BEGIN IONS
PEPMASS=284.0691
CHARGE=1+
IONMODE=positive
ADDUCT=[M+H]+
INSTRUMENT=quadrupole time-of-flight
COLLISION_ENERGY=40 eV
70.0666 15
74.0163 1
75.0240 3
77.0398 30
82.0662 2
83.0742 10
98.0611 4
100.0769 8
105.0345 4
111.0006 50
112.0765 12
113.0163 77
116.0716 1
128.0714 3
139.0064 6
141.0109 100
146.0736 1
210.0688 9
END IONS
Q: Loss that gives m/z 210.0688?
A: C2H2O3
Q: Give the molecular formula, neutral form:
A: C13H14ClNO4
Q: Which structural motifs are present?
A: carboxylic acid; amide; benzene ring; pyrrolidine; aryl chloride
Q: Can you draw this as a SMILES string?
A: O=C(O)C1CCCN1C(=O)COc1ccccc1Cl
